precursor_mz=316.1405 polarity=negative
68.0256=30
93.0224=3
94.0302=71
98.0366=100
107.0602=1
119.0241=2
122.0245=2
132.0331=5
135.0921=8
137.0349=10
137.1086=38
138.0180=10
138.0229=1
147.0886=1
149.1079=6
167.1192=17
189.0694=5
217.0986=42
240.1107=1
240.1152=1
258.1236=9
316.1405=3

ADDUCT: [M-H]-
NEUTRAL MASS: 317.1488
FORMULA: C15H19N5O3
FRAGMENTS: 217.0986 C12H13N2O2-, 167.1192 C9H15N2O-, 137.1086 C8H13N2-, 137.0349 C6H5N2O2-, 135.0921 C8H11N2-, 98.0366 C3H4N3O-, 94.0302 C5H4NO-, 68.0256 C2H2N3-
RDBE: 9
SMILES: c1(C(=O)NC2CCCCC2n2cc(CO)nn2)ncccc1O
INSTRUMENT: Bruker timsTOF Pro 2
COLLISION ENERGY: 40 eV
CCS: 172.3
